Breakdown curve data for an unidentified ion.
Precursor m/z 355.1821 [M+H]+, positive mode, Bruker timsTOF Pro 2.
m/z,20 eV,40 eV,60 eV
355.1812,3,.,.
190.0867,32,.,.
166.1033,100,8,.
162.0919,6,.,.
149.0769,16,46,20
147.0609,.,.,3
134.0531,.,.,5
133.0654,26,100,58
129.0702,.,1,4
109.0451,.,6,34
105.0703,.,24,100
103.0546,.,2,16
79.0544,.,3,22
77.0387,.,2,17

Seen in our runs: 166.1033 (C10H13FN+) tops the low-energy scan, 105.0703 (C8H9+) tops the high-energy scan.
{"fragments": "190.0867 C11H12NO2+, 166.1033 C10H13FN+, 149.0769 C10H10F+, 109.0451 C7H6F+, 105.0703 C8H9+, 103.0546 C8H7+, 79.0544 C6H7+, 77.0387 C6H5+", "formula": "C21H23FN2O2", "smiles": "Cc1cc(C)cc(C(=O)NCC(=O)N2CCCC2c2ccc(F)cc2)c1"}
